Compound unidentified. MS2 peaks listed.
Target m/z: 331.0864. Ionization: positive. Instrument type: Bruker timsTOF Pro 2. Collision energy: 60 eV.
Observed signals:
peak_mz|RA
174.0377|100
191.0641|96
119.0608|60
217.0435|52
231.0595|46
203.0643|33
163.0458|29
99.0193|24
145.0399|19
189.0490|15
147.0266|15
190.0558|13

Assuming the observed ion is [M+H]+, M is 331.0864 - 1.0073 = 330.0791 Da.
Within 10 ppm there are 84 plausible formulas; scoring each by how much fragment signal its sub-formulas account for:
C15H14N4O3S +1.4 ppm, 100%
C12H15FN4O4S -2.1 ppm, 100%
C13H19N2O4PS -3.6 ppm, 100%
C10H15ClN8OS +4.0 ppm, 89%
C9H15N8O2PS +4.5 ppm, 97%
Fragment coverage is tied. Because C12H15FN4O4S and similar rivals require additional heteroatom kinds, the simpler C15H14N4O3S is chosen (+1.4 ppm; RDBE 11).
Reading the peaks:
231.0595 C12H11N2OS+, loss of C3H4N2O2
217.0435 C11H9N2OS+, loss of C4H6N2O2
203.0643 C11H11N2S+, loss of C4H4N2O3
191.0641 C10H11N2S+, loss of C5H4N2O3
189.0490 C10H9N2S+, loss of C5H6N2O3
174.0377 C10H8NS+, loss of C5H7N3O3
99.0193 C3H3N2O2+, loss of C12H12N2OS
Explained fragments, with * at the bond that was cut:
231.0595 *CC(=O)Nc1cccc(-c2nc(C)cs2)c1
217.0435 *C(=O)Nc1cccc(-c2nc(C)cs2)c1
191.0641 *Nc1cccc(-c2nc(C)cs2)c1
189.0490 *Nc1cccc(-c2nc(C)cs2)c1
The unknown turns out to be 2-(2,5-dioxoimidazolidin-4-yl)-N-[3-(4-methyl-1,3-thiazol-2-yl)phenyl]acetamide; its formula is C15H14N4O3S and its SMILES is Cc1csc(-c2cccc(NC(=O)CC3NC(=O)NC3=O)c2)n1.
The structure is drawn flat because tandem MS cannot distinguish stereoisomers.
